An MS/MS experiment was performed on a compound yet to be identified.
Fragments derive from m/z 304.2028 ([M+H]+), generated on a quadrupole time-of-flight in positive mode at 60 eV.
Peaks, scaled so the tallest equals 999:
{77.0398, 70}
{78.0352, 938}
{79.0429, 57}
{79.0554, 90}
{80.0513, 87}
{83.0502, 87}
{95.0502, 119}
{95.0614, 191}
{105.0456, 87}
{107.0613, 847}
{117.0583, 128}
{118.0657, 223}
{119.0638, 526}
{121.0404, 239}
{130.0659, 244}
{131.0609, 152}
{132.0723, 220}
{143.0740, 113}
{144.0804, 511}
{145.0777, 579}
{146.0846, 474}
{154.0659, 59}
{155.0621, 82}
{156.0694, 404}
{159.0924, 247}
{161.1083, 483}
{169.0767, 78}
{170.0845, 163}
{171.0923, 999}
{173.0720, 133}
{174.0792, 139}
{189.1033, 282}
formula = C17H25N3O2
smiles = c1ccc(N2CC(C)C(C(=O)NCC3(CO)CCC3)C2)nc1
